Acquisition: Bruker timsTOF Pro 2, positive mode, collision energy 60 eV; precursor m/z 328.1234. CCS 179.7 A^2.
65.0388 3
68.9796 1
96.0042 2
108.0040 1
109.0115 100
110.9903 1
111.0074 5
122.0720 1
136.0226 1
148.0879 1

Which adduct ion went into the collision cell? [M+H]+
Computed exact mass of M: 327.1154
Neutral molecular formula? C16H17N5OS
Major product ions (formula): 65.0388 C5H5+
Q: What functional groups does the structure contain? tertiary amine, piperazine, thiophene
Tentative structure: c1csc(-c2nc(CN3CCN(c4cnccn4)CC3)co2)c1
